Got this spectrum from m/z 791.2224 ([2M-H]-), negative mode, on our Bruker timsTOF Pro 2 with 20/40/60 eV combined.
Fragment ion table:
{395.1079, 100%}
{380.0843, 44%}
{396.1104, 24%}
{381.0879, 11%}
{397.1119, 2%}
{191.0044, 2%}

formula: C21H20N2O4S
